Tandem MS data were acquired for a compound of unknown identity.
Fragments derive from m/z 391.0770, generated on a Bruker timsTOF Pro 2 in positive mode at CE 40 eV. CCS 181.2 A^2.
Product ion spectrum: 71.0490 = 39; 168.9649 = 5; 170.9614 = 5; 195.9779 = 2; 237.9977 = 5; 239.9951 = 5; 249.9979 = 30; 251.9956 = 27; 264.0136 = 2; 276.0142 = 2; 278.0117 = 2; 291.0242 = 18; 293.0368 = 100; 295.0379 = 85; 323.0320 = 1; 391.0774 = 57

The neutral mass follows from [M+H]+ as 391.0770 - 1.0073 = 390.0697 Da.
The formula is C17H19BrN4O2 (+1.5 ppm, RDBE 10).
Sub-formulas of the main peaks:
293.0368 C12H14BrN4+, loss of C5H6O2
291.0242 C12H12BrN4+, loss of C5H8O2
249.9979 C10H9BrN3+, loss of C7H11NO2
237.9977 C9H9BrN3+, loss of C8H11NO2
168.9649 C7H6Br+, loss of C10H14N4O2
71.0490 C4H7O+, loss of C13H13BrN4O
Each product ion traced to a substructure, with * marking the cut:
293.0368 *N1CCn2c(Cc3cccc(Br)c3)nnc2C1
291.0242 *N1CCn2c(Cc3cccc(Br)c3)nnc2C1
237.9977 *c1nnc(Cc2cccc(Br)c2)n1*
168.9649 *Cc1cccc(Br)c1
Correct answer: O=C(C1CCCO1)N1CCn2c(Cc3cccc(Br)c3)nnc2C1 with formula C17H19BrN4O2
